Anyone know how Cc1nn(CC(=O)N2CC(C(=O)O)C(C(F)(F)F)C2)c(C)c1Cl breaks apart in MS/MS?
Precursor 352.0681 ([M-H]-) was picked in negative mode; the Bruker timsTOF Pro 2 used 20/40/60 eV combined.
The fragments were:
168.033 | 100; 352.069 | 66; 182.043 | 30; 186.044 | 18; 308.079 | 12; 248.060 | 8; 332.063 | 6
Collision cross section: 175.0
